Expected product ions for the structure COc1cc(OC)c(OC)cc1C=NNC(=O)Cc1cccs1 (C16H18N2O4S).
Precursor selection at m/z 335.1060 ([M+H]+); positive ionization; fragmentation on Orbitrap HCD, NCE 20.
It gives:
- major: 335.1062
- moderate: 211.1079 196.0968 194.0812
- minor: 237.0872 167.0704 167.0274 140.0164
